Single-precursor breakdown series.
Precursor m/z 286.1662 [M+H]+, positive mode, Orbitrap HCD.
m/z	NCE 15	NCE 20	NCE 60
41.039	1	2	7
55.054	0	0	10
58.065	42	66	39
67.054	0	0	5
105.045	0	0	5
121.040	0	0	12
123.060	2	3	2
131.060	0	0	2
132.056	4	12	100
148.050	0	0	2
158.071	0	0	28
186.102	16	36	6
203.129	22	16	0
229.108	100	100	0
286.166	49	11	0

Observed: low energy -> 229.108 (C12H13N4O+) base peak; high energy -> 132.056 (C7H6N3+) base peak.
FRAGMENTS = 229.108 C12H13N4O+; 203.129 C11H15N4+; 186.102 C11H12N3+; 158.071 C9H8N3+; 132.056 C7H6N3+; 121.040 C6H5N2O+; 58.065 C3H8N+
FORMULA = C15H19N5O
SMILES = N#Cc1ccc(N2CCC(NC(=O)NC3CC3)CC2)nc1
